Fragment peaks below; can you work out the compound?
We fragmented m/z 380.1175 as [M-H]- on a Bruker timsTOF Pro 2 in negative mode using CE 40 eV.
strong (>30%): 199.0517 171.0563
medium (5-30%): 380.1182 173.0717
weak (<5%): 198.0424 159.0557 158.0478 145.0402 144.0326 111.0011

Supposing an [M-H]- ion, M works out to 380.1175 + 1.0073 = 381.1248 Da.
Taking C21H20ClN3O2 from the 118 candidates at 10 ppm (+1.0 ppm error, RDBE 13).
Sub-formulas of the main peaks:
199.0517 C11H7N2O2-, loss of C10H12ClN
173.0717 C10H9N2O-, loss of C11H10ClNO
171.0563 C10H7N2O-, loss of C11H12ClNO
Interpreted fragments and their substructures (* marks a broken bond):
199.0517 *C(=O)CCc1nc2ccccc2c(=O)[nH]1
173.0717 *CCc1nc2ccccc2c(=O)[nH]1
171.0563 *CCc1nc2ccccc2c(=O)[nH]1
Answer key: N-[(4-chlorophenyl)(cyclopropyl)methyl]-3-(4-oxo-3,4-dihydroquinazolin-2-yl)propanamide (C21H20ClN3O2); SMILES O=C(CCc1nc2ccccc2c(=O)[nH]1)NC(c1ccc(Cl)cc1)C1CC1
Closely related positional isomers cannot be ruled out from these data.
